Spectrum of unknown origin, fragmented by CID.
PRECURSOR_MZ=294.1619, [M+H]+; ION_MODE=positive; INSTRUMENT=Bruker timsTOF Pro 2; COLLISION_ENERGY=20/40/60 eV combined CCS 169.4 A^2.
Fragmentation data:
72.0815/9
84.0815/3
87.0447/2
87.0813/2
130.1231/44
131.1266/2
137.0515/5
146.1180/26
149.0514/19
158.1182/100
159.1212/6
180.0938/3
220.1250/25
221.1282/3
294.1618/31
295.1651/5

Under [M+H]+, neutral M equals 294.1619 - 1.0073 = 293.1546 Da.
Formula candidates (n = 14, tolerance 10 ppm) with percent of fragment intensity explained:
C16H24NO2P +0.5 ppm, 67%
C12H21F2N3O3 -1.6 ppm, 67%
C15H20FN3O2 +2.3 ppm, 88%
C13H25FNO3P -3.4 ppm, 67%
C10H23N5O3S +8.4 ppm, 85%
Given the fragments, C15H20FN3O2 is the most plausible formula (+2.3 ppm; RDBE 7).
Reading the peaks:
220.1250 C12H15FN3+, loss of C3H6O2
180.0938 C9H11FN3+, loss of C6H10O2
158.1182 C8H16NO2+, loss of C7H5FN2
149.0514 C8H6FN2+, loss of C7H15NO2
146.1180 C7H16NO2+, loss of C8H5FN2
137.0515 C7H6FN2+, loss of C8H15NO2
130.1231 C7H16NO+, loss of C8H5FN2O
72.0815 C4H10N+, loss of C11H11FN2O2
Explained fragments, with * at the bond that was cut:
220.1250 *C(C)(C)N(C)Cc1nc2c(F)cccc2[nH]1
180.0938 *N(C)Cc1nc2c(F)cccc2[nH]1
158.1182 *CN(C)C(C)(C)C(=O)OCC
149.0514 *Cc1nc2c(F)cccc2[nH]1
Which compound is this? ethyl 2-{[(4-fluoro-1H-1,3-benzodiazol-2-yl)methyl](methyl)amino}-2-methylpropanoate, C15H20FN3O2, SMILES CCOC(=O)C(C)(C)N(C)Cc1nc2c(F)cccc2[nH]1.
